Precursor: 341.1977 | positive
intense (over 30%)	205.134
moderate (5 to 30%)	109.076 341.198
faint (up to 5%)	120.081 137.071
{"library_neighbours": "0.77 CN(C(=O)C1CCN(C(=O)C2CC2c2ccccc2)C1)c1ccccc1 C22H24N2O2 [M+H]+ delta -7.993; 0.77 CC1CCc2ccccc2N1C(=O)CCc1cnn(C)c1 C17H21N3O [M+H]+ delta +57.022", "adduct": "[M+H]+", "formula": "C19H24N4O2", "precursor_ion": "C19H25N4O2+", "rdbe": "10", "smiles": "Cc1n[nH]c(C)c1CC(=O)N(C)C1CCN(Cc2ccccc2)C1=O", "name": "N-(1-benzyl-2-oxopyrrolidin-3-yl)-2-(3,5-dimethyl-1H-pyrazol-4-yl)-N-methylacetamide", "instrument": "Bruker timsTOF Pro 2", "collision_energy": "20 eV", "ccs": "185.2"}
